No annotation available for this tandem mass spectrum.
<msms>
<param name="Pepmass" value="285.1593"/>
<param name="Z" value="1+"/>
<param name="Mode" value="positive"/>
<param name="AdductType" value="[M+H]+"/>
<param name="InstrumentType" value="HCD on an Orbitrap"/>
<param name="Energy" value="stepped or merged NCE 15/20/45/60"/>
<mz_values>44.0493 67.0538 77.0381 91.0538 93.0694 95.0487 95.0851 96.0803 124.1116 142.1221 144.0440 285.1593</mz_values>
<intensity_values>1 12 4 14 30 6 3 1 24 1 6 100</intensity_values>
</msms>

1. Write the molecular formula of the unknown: C17H20N2O2
2. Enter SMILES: C1CC2CC(OC(=O)c3c[nH]c4ccccc34)CC1N2C
3. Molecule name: tropisetron
